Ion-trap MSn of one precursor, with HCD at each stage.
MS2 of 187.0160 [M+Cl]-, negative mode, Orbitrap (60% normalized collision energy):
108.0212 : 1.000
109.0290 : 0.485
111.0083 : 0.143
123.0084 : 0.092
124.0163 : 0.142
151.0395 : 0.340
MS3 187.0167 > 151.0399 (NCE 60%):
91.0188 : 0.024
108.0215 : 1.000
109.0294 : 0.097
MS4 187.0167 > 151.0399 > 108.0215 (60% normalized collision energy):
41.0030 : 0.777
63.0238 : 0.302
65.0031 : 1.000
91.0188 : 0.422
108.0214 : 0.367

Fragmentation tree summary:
C8H8ClO3- -(ClH)-> C8H7O3- -(C2H3O)-> C6H4O2-
Formula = C8H8O3
Smiles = c1(O)cc(C(C)=O)ccc1O
Name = 3',4'-Dihydroxyacetophenone
